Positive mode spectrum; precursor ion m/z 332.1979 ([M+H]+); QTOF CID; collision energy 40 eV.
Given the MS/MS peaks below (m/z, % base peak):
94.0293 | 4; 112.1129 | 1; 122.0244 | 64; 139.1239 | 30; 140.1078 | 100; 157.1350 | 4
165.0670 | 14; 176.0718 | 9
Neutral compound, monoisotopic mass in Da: 331.1896
Calculated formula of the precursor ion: C18H26N3O3+
Anyone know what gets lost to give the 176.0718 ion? C8H16N2O
What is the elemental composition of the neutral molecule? C18H25N3O3
What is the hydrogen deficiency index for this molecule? 8
Structure, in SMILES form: O=C(NCCN1CCCCCC1=O)c1ccc(OCC2CC2)nc1
State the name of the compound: 6-(cyclopropylmethoxy)-N-[2-(2-oxoazepan-1-yl)ethyl]pyridine-3-carboxamide
